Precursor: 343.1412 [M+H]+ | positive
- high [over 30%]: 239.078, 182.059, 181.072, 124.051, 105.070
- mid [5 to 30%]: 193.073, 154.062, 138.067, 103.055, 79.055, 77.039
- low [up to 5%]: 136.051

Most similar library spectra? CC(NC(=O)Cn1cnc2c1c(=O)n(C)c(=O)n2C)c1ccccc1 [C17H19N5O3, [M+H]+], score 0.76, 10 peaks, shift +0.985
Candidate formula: C17H18N4O4
Anyone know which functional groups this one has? ester; benzene ring; imidazole; pyrimidine
Putative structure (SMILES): O=c1c2c(ncn2CC(=O)OCCc2ccccc2)n(C)c(=O)n1C
MS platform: Bruker timsTOF Pro 2
Energy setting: 40 eV
CCS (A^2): 177.7
